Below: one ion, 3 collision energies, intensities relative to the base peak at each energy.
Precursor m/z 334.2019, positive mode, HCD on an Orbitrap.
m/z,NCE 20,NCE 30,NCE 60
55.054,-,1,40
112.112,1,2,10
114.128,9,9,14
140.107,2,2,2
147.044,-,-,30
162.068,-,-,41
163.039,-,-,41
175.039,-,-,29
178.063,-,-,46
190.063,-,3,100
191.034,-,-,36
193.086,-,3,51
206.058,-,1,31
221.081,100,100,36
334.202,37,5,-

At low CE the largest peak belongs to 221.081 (C12H13O4+); by high CE, 190.063 (C11H10O3+) is largest.
- What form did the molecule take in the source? [M+H]+
- Assign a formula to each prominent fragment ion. 221.081 C12H13O4+; 206.058 C11H10O4+; 193.086 C11H13O3+; 190.063 C11H10O3+; 178.063 C10H10O3+; 175.039 C10H7O3+; 163.039 C9H7O3+; 162.068 C10H10O2+
- Which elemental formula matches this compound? C19H27NO4
- To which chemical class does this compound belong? Phenylpropanoids and polyketides > Cinnamic acids and derivatives
- In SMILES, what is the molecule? COc1cc(C=CC(=O)N2CCCCCCC2)cc(OC)c1OC
- Assigned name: Cinoctramide
